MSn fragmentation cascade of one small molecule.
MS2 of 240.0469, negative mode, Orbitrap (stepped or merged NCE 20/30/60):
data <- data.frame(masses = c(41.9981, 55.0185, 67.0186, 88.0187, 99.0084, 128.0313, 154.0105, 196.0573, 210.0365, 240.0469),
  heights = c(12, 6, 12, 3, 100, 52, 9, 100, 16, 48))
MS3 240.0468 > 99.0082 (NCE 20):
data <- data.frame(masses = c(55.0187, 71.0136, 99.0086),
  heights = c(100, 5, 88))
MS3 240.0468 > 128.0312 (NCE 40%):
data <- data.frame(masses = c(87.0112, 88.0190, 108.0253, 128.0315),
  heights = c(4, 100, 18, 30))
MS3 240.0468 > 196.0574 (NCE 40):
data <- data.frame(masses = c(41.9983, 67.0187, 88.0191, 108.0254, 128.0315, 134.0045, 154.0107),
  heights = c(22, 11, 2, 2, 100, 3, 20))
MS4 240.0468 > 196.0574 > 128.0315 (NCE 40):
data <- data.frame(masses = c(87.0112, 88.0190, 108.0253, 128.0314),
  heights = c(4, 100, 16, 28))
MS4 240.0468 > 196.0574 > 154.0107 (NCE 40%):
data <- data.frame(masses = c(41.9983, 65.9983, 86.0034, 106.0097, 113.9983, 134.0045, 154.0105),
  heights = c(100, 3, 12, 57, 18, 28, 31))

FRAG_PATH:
C11H8F2NO3- -(C7H5F2N)-> C4H3O3-
C11H8F2NO3- -(C5H4O3)-> C6H4F2N-
C11H8F2NO3- -(CO2)-> C10H8F2NO- -(C4H4O)-> C6H4F2N-
C11H8F2NO3- -(CO2)-> C10H8F2NO- -(C3H6)-> C7H2F2NO-
Question: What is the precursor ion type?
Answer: [M-H]-
Question: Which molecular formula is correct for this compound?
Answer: C11H9F2NO3
Question: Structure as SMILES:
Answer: O=C(O)C1CC(=O)N(c2ccc(F)c(F)c2)C1
